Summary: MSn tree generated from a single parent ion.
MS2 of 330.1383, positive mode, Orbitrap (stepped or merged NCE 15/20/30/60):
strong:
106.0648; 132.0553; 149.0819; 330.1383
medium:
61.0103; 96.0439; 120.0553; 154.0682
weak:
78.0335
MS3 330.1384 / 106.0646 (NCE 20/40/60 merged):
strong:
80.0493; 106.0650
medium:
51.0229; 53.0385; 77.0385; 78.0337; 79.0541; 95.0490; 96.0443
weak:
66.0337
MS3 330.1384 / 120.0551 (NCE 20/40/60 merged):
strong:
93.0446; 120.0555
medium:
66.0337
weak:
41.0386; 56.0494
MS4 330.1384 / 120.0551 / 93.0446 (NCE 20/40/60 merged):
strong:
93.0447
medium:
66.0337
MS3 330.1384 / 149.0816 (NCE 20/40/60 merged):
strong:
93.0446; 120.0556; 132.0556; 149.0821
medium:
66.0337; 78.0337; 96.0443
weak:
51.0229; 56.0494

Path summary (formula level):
C16H20N5OS+, minus C9H12N4OS gives C7H8N+
C16H20N5OS+, minus C10H14N2OS gives C6H6N3+, minus CHN gives C5H5N2+
C16H20N5OS+, minus C9H11NOS gives C7H9N4+
Anyone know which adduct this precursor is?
[M+H]+
Which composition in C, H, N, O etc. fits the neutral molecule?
C16H19N5OS
Elucidated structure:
CSCCC(C(=O)NCc1nnc2ccccn12)n1cccc1
Compound:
4-(methylsulfanyl)-2-(1H-pyrrol-1-yl)-N-([1,2,4]triazolo[4,3-a]pyridin-3-ylmethyl)butanamide
